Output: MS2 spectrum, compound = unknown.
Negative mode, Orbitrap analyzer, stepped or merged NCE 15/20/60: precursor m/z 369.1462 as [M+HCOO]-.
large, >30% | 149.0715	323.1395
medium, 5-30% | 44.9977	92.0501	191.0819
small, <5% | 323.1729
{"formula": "C19H20N2O3", "smiles": "CNC(=O)c1cccc(NC(=O)CC2OCCc3ccccc32)c1"}
